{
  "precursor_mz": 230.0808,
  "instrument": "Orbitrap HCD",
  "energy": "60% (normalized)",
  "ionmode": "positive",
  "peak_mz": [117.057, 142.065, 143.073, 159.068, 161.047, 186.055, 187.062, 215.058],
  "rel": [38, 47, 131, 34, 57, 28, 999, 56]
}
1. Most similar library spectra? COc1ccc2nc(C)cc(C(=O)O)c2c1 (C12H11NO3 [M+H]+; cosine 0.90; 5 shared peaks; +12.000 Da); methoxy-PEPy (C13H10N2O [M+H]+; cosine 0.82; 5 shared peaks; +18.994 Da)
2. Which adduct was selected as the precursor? [M+H]+
3. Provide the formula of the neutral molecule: C13H11NO3
4. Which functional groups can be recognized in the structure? carboxylic acid; methoxy; benzene ring; pyridine
5. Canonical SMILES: COc1ccc(-c2cncc(C(=O)O)c2)cc1
